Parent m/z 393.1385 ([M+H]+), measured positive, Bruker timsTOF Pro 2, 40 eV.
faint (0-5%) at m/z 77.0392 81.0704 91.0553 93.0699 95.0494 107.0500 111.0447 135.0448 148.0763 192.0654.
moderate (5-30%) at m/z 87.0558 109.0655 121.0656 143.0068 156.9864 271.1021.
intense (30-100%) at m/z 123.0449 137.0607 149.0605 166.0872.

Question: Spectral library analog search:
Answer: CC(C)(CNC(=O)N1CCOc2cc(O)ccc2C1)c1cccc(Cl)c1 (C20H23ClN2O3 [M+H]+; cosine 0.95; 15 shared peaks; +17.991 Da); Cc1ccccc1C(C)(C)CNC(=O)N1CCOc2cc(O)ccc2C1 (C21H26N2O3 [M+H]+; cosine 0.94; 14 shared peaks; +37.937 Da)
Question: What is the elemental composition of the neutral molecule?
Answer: C20H22ClFN2O3
Question: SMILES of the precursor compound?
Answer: CC(C)(CNC(=O)N1CCOc2cc(O)ccc2C1)c1ccc(F)cc1Cl
